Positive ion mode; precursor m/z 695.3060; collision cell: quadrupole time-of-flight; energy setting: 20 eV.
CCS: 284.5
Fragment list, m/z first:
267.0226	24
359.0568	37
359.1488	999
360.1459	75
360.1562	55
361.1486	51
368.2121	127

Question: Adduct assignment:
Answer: [2M+Na]+
Question: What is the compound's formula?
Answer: C19H20N4O2
Question: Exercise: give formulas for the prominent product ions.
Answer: 359.1488 C19H20N4NaO2+
